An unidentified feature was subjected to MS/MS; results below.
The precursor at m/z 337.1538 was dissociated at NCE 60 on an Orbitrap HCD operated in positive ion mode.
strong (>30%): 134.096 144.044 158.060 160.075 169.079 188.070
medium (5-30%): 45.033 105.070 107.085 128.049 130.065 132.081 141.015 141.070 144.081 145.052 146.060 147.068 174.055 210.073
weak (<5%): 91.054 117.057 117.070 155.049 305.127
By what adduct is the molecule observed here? [M+H]+
Suggest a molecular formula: C20H20N2O3
Which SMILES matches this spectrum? c1(C(=O)OC)cn(CC(=O)Nc2cccc(C)c2C)c2ccccc12
